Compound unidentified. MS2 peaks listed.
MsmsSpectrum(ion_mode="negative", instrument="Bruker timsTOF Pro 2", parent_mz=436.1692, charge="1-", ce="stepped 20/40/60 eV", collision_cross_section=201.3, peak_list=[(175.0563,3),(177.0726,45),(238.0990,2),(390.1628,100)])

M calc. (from [M+HCOO]-): 436.1692 - 44.9982 = 391.1710 Da
Taking C23H22FN3O2 from the 97 candidates at 10 ppm (+3.6 ppm error, RDBE 14).
Explaining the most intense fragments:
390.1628 C23H21FN3O2-, loss of formic acid from the adduct (CH2O2)
177.0726 C11H10FO-, loss of C13H13N3O3
Fragments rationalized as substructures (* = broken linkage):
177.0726 *C1CC12CCOc1ccc(F)cc12
So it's n1(Cc2cccc(CNC(=O)C3CC34CCOc3ccc(F)cc34)c2)ccnc1, which fits C23H22FN3O2.
